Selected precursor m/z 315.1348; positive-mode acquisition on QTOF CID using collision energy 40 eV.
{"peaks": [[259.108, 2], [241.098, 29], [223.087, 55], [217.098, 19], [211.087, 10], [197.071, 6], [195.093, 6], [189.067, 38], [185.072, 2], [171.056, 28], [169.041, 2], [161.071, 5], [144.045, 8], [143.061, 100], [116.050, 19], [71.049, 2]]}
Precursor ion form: [M+H]+. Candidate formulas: C11H24Cl2N4O2 (-0.3 ppm), C17H18N2O4 (+2.8 ppm), C7H20Cl2N10 (+8.2 ppm), C10H23FN4O2S2 (+9.2 ppm); 48 CHNOPSFCl formulas within 10 ppm. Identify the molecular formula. C17H18N2O4. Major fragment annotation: 241.098 C14H13N2O2+; 223.087 C14H11N2O+; 217.098 C12H13N2O2+; 211.087 C13H11N2O+; 189.067 C10H9N2O2+; 171.056 C10H7N2O+; 144.045 C9H6NO+; 143.061 C9H7N2+. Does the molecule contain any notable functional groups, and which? ester, amide, benzene ring, pyridine. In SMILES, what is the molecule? CCOC(=O)c1cc(NC(=O)C2CCCO2)c2ccccc2n1.
